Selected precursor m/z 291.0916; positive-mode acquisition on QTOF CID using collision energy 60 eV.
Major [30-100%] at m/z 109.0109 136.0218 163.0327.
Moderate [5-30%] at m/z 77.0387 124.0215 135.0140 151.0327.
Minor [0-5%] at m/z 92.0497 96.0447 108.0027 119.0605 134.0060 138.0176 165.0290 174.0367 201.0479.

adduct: [M+H]+
neutral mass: 290.0837
precursor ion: C13H15N4O2S+
fragments: 163.0327 C8H7N2S+; 151.0327 C7H7N2S+; 136.0218 C7H6NS+
diagnostic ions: 77.0387 = phenyl
formula: C13H14N4O2S
rdbe: 9
groups: amide, benzene ring, pyrrolidine, thiazole
smiles: NC(=O)C1CN(c2nc3ccccc3s2)CC1C(N)=O
